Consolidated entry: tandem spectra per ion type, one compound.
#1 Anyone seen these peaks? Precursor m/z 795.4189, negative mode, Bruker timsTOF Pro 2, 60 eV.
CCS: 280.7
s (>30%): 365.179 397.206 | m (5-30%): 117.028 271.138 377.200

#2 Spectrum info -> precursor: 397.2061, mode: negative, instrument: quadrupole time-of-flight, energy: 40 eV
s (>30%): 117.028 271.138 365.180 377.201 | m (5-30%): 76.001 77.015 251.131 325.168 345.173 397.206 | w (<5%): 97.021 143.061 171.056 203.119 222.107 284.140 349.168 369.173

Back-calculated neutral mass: 398.2131 from 795.4189 as [2M-H]-, 398.2134 from 397.2061 as [M-H]-.
FORMULA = C19H28F2N4O3
FRAGMENTS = from the [M-H]- precursor, 377.201 C19H26FN4O3-; 365.180 C18H23F2N4O2-; 271.138 C12H17F2N4O-; 251.131 C12H16FN4O-; 117.028 C4H3F2N2-
SMILES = CCC1CN(C(=O)CC2(OC)CCC2)CCC1NC(=O)c1cc(C(F)F)[nH]n1
